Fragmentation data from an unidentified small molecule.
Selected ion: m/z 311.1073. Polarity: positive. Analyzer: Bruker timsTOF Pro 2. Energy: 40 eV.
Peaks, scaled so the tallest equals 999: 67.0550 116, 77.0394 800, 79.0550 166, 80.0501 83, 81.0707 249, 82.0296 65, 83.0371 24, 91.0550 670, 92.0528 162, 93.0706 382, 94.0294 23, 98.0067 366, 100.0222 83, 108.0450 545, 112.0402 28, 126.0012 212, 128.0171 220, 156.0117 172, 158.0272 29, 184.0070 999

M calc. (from [M+H]+): 311.1073 - 1.0073 = 310.1000 Da
Considering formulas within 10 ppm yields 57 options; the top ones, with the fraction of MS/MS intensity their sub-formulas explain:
C14H18N2O4S +4.2 ppm, 100%
C12H20F2N2OS2 +4.9 ppm, 96%
C9H19ClN6O2S +6.9 ppm, 100%
Rather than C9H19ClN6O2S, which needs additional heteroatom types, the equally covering C14H18N2O4S is selected (+4.2 ppm, RDBE 7).
Fragment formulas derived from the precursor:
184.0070 C7H6NO3S+, loss of C7H13NO
108.0450 C6H6NO+, loss of C8H13NO3S
93.0706 C7H9+, loss of C7H10N2O4S
91.0550 C7H7+, loss of C7H12N2O4S
77.0394 C6H5+, loss of C8H14N2O4S
Correct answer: CS(=O)(=O)c1cccnc1C(=O)NC1CC2(CCOC2)C1 with formula C14H18N2O4S
